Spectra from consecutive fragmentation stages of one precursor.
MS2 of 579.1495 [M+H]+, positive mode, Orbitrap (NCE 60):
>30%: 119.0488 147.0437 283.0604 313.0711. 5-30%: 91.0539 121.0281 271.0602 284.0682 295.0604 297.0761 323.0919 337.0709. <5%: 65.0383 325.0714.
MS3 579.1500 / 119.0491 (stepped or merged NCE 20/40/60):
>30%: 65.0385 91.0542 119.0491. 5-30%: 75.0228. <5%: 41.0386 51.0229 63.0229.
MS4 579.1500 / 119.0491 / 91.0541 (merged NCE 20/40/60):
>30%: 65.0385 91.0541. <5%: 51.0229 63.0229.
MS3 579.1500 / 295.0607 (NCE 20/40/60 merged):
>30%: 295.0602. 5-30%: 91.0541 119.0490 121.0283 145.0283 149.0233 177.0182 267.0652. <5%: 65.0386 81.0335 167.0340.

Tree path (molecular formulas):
C30H27O12+, minus C22H20O11 gives C8H7O+, minus CO gives C7H7+
C30H27O12+, minus C13H16O7 gives C17H11O5+
FORMULA: C30H26O12
CLASS: Flavonoids
NP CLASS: Shikimates and Phenylpropanoids; Flavonoids
SMILES: O=C(C=Cc1ccc(O)cc1)OC1C(c2c(O)cc(O)c3c(=O)cc(-c4ccc(O)cc4)oc23)OC(CO)C(O)C1O
NAME: Vitexin 2''-O-p-coumarate
